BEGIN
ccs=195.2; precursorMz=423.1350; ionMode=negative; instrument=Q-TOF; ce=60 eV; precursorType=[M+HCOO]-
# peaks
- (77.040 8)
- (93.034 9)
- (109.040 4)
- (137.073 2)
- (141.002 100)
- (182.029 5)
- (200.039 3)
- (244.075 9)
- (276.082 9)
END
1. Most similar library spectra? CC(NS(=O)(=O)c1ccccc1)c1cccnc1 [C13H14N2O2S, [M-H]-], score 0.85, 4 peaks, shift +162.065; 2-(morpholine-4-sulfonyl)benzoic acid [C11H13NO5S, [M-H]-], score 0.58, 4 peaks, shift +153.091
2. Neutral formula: C17H22N4O4S
3. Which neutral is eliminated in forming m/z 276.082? C5H9NO4
4. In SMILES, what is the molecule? c1nn(CC)cc1C1CN(S(=O)(=O)c2ccc(C(=O)NC)cc2)CCO1
